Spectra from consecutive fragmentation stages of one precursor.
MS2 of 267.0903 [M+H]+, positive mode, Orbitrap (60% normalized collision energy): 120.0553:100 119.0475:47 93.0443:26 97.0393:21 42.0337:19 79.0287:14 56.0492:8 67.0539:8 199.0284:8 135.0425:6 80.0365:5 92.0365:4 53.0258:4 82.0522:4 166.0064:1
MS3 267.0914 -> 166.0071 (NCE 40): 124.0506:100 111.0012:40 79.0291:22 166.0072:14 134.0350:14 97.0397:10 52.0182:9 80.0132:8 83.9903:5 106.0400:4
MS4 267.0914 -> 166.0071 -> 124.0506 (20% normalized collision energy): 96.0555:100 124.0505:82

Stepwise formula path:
C11H15N4O2S+ -(C5H11NO)-> C6H4N3OS+
Candidate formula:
C11H14N4O2S
Suggested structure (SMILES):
CCC1CC1NS(=O)(=O)c1cnc2cccnn12
